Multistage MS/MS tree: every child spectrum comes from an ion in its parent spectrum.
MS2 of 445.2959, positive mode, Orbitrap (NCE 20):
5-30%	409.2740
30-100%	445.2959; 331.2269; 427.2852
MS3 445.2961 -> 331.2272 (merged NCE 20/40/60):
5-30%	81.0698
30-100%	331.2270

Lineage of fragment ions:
C27H41O5+ -(C6H10O2)-> C21H31O3+
Identify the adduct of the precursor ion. [M+H]+
What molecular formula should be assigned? C27H40O5
What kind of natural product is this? Terpenoids > Steroids
Exam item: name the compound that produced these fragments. 9(11)-Dehydromanogenin
Compound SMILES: CC1CCC2(OC1)OC1CC3C4CCC5CC(O)C(O)CC5(C)C4=CC(=O)C3(C)C1C2C
Natural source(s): Agave vivipara, Agave cantala
